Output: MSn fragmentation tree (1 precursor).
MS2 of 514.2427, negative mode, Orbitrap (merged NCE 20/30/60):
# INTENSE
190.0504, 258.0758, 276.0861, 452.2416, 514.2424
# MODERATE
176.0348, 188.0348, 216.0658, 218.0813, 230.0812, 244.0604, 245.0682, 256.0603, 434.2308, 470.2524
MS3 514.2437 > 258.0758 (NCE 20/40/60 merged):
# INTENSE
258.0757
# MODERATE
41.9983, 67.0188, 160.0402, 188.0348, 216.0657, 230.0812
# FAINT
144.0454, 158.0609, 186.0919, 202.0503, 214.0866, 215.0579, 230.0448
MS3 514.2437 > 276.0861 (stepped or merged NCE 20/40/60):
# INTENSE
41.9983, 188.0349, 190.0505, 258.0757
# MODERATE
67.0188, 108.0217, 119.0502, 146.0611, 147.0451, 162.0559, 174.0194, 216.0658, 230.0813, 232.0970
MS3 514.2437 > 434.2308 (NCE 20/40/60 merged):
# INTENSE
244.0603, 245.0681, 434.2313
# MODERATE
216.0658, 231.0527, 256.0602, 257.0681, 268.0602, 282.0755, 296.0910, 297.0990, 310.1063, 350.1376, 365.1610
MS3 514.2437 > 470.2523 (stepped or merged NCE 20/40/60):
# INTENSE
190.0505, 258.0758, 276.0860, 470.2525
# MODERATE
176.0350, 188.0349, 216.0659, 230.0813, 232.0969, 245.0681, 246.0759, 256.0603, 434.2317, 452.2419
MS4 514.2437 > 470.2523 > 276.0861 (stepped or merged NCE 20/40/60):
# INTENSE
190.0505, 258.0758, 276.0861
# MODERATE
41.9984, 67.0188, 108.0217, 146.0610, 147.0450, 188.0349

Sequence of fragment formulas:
C28H36NO8- -(C14H24O4)-> C14H12NO4-
C28H36NO8- -(C14H22O3)-> C14H14NO5-
C28H36NO8- -(CO2)-> C27H36NO6- -(C13H22O)-> C14H14NO5-
{"adduct": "[M-H]-", "formula": "C28H37NO8", "smiles": "CC(C)=CCCC(C)=CCCC1(C)Oc2c(c(O)cc3c2CN(C(CCC(=O)O)C(=O)O)C3=O)CC1O"}
